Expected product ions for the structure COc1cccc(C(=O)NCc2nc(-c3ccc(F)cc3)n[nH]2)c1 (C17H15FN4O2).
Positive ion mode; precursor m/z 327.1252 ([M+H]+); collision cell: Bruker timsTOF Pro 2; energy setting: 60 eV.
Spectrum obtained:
77.040 100, 92.027 80, 107.050 77 <C7H7O+>, 135.045 21 <C8H7O2+>, 122.040 15, 79.055 6, 80.060 5, 125.061 4, 91.055 3 <C7H7+>, 95.051 2, 147.080 2, 117.058 2
